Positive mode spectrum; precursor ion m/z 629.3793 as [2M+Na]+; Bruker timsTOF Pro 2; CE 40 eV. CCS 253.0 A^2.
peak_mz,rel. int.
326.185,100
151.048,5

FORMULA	C17H25N3O2
FRAGMENTS	326.185 C17H25N3NaO2+; 151.048 C5H8N2NaO2+
SMILES	CN(C)C(=O)CNC(=O)N1CCCCCC1c1ccccc1
